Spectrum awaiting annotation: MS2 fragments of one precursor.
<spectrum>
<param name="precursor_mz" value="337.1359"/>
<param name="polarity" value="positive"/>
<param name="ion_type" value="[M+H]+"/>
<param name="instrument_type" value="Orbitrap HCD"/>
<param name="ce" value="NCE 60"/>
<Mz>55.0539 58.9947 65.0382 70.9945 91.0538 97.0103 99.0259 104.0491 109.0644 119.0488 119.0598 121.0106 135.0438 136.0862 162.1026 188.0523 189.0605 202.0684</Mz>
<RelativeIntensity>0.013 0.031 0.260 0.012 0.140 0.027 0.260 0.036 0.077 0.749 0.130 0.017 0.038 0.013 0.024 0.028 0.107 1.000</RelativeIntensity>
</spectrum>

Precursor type [M+H]+; M(neutral) = 337.1359 - 1.0073 = 336.1286 Da.
The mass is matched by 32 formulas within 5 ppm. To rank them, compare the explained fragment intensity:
C10H18F2N8OS -1.8 ppm, 100%
C20H20N2OS -3.0 ppm, 97%
C12H16N8O4 -2.5 ppm, 88%
C14H19F3N2O4 -3.2 ppm, 87%
C13H17FN8S +1.6 ppm, 72%
Equal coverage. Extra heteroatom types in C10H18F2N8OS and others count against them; C20H20N2OS stands (-3.0 ppm, RDBE 12).
Subformula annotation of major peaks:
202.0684 C12H12NS+, loss of C8H9NO
189.0605 C11H11NS+, loss of C9H10NO
119.0488 C8H7O+, loss of C12H14N2S
104.0491 C7H6N+, loss of C13H15NOS
91.0538 C7H7+, loss of C13H14N2OS
Likely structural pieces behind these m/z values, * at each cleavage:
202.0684 *CCc1sc(-c2ccccc2)nc1C
189.0605 *Cc1sc(-c2ccccc2)nc1C
119.0488 *C(=O)c1ccc(C)cc1
91.0538 *c1ccc(C)cc1
Formula C20H20N2OS - structure Cc1ccc(C(=O)NCCc2sc(-c3ccccc3)nc2C)cc1.
